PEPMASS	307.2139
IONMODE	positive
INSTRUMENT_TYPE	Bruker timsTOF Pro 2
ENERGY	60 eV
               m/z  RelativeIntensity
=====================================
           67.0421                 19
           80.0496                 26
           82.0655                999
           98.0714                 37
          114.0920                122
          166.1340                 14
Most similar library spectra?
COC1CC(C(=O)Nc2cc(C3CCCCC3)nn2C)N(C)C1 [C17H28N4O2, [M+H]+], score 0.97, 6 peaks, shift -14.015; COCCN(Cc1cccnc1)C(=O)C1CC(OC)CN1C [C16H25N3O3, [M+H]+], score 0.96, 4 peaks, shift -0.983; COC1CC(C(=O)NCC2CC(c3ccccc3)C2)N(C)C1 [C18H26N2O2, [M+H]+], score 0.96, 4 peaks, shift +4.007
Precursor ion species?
[M+H]+
Computed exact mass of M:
306.2056
What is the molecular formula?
C16H26N4O2
The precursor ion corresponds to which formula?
C16H27N4O2+
Fragment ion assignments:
114.0920 C6H12NO+; 98.0714 C4H8N3+; 82.0655 C5H8N+
Count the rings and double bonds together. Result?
6
Elucidated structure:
C1CCCC1c1cc(NC(=O)C2CC(OC)CN2C)n(C)n1
Title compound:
(2S,4S)-N-(3-cyclopentyl-1-methyl-1H-pyrazol-5-yl)-4-methoxy-1-methylpyrrolidine-2-carboxamide
